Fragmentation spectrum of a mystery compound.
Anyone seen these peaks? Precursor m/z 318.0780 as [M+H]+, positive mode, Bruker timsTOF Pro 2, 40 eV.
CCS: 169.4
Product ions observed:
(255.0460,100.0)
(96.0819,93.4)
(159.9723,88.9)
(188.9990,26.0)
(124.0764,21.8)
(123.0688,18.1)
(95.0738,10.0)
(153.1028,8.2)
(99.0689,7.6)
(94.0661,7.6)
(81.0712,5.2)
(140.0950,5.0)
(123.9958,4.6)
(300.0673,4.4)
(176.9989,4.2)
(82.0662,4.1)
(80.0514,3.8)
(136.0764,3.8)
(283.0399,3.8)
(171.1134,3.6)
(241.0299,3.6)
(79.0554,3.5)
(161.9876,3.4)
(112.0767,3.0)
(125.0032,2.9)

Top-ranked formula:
C13H17Cl2N3O2
Can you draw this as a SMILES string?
NC(=O)CC1(O)CCCN(Cc2ncc(Cl)cc2Cl)C1
